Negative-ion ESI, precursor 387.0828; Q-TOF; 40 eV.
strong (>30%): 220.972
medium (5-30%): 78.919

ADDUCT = [M-H]-
FORMULA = C18H21BrN4O
PRECURSOR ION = C18H20BrN4O-
SMILES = COCCn1nc(C)c(CNc2ccnc3cc(Br)ccc23)c1C
